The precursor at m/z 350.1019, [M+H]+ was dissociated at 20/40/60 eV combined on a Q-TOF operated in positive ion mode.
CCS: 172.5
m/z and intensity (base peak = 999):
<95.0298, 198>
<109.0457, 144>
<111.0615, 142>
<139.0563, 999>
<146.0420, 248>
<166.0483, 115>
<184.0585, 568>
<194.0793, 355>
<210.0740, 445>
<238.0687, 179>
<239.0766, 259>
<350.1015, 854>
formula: C15H15F4NO4
smiles: CC(Oc1cccc(F)c1)C(=O)N1CCC(C(=O)O)(C(F)(F)F)C1
